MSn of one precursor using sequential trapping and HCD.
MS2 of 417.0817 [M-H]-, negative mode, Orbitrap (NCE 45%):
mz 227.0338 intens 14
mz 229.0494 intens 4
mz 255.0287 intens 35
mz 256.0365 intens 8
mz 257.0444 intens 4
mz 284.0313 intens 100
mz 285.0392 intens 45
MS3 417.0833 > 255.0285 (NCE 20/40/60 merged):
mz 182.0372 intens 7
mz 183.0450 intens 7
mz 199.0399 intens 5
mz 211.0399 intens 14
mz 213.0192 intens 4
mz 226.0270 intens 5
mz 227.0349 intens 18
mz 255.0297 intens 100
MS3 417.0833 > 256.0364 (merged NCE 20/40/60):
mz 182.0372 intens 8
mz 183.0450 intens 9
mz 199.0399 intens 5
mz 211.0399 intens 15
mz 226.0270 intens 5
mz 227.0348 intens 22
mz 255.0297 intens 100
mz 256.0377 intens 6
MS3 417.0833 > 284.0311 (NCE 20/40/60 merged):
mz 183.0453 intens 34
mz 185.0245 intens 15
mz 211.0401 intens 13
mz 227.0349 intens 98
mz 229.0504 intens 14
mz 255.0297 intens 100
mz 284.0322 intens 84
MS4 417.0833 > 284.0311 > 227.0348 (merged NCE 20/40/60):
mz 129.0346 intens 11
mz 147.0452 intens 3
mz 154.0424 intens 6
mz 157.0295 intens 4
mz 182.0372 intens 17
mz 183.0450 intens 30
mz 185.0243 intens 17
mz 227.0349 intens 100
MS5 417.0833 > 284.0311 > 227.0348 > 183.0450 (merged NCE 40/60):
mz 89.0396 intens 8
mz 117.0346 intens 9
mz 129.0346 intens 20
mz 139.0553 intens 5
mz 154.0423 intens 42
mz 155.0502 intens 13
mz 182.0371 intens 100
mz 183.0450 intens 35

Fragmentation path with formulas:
C20H17O10- -(C6H10O5)-> C14H7O5-
C20H17O10- -(C6H9O5)-> C14H8O5-
C20H17O10- -(C5H9O4)-> C15H8O6-
{"formula": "C20H18O10", "class": "Phenylpropanoids and polyketides > Flavonoids > Flavonoid glycosides", "np_class": "Shikimates and Phenylpropanoids; Flavonoids; Flavonols", "smiles": "O=c1c(OC2OC(CO)C(O)C2O)c(-c2ccc(O)cc2)oc2cc(O)cc(O)c12", "name": "Juglanin"}
